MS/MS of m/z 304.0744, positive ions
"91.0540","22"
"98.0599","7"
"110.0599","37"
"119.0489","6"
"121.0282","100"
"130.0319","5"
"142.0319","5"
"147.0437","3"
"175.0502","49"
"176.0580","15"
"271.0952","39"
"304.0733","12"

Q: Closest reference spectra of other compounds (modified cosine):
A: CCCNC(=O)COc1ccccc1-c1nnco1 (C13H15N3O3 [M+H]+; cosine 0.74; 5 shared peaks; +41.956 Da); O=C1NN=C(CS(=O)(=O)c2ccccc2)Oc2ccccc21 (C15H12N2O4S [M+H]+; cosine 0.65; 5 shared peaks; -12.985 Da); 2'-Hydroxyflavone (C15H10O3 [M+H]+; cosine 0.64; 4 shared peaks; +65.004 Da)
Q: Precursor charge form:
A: [M+H]+
Q: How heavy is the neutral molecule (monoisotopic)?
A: 303.0678
Q: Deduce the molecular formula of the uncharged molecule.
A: C14H13N3O3S
Q: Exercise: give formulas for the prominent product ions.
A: 176.0580 C9H8N2O2+; 175.0502 C9H7N2O2+; 142.0319 C6H8NOS+; 130.0319 C5H8NOS+; 121.0282 C7H5O2+; 110.0599 C6H8NO+; 98.0599 C5H8NO+
Q: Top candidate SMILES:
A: o1c(SCC2=NNC(=O)c3ccccc3O2)nc(C)c1C
Q: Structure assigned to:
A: 2-{[(4,5-dimethyl-1,3-oxazol-2-yl)sulfanyl]methyl}-1,3,4-benzoxadiazepin-5-ol
Q: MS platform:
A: Orbitrap ID-X
Q: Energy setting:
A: NCE 30
